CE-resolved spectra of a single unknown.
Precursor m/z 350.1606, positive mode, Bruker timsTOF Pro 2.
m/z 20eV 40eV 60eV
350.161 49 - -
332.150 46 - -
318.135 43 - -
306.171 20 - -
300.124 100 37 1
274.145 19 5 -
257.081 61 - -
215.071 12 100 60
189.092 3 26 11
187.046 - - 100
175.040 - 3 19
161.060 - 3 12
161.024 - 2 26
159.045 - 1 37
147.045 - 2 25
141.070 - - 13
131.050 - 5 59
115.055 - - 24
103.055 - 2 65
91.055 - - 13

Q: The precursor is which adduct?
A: [M+H]+
Q: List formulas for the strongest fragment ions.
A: 332.150 C18H22NO5+, 318.135 C17H20NO5+, 306.171 C17H24NO4+, 300.124 C17H18NO4+, 274.145 C16H20NO3+, 257.081 C15H13O4+, 215.071 C13H11O3+, 189.092 C12H13O2+
Q: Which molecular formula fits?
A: C18H23NO6
Q: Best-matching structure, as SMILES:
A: COCCN1C(=O)CCC(C(=O)O)C1c1cccc2c1OCCCO2
